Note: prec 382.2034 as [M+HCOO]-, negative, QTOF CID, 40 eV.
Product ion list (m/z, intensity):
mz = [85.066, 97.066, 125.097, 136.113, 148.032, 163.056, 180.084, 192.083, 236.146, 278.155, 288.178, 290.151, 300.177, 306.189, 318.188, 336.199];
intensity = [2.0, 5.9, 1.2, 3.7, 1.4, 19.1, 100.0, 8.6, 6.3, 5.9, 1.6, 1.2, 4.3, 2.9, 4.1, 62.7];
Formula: C19H28FNO3
Precursor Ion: C20H29FNO5-
Fragments: 336.199 C19H27FNO3-, 236.146 C14H19FNO-, 192.083 C11H11FNO-, 180.084 C10H11FNO-, 163.056 C10H8FO-
Smiles: CC(CC(=O)NCC(C)(C)C1(O)CCOCC1)c1ccc(F)cc1
